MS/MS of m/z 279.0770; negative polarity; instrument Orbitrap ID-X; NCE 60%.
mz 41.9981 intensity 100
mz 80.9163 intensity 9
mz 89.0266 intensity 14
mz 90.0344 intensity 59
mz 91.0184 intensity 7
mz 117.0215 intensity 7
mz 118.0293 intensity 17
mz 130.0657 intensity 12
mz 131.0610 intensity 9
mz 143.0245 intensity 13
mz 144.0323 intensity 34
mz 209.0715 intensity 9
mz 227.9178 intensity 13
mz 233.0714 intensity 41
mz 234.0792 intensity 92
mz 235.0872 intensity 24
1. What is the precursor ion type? [M-H]-
2. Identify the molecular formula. C16H12N2O3
3. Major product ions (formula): 235.0872 C15H11N2O-, 234.0792 C15H10N2O-, 233.0714 C15H9N2O-, 144.0323 C8H4N2O-, 143.0245 C8H3N2O-, 131.0610 C8H7N2-, 91.0184 C6H3O-
4. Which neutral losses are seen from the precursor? CO2 (carbon dioxide) to 235.0872, CH2O2 (formic acid (or H2O + CO)) to 233.0714
5. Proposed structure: Cc1ccc(-c2noc(-c3ccc(C(=O)O)cc3)n2)cc1
